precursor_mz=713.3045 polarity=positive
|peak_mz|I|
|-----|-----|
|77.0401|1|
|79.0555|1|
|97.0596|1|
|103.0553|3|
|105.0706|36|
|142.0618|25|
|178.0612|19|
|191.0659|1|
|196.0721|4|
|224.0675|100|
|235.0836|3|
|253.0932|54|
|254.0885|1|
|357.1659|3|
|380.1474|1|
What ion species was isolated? [2M+H]+
Which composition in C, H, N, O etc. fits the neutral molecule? C18H20N4O4
Annotated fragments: 253.0932 C10H13N4O4+, 196.0721 C8H10N3O3+, 178.0612 C8H8N3O2+, 142.0618 C5H8N3O2+, 105.0706 C8H9+
Q: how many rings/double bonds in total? 11
Which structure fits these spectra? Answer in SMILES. CC(c1ccccc1)N1CC(C(=O)Nc2ccn(CC(=O)O)n2)CC1=O
Any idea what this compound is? 2-{3-[5-oxo-1-(1-phenylethyl)pyrrolidine-3-amido]-1H-pyrazol-1-yl}acetic acid
MS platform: Bruker timsTOF Pro 2
CE: 60 eV
CCS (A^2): 249.4
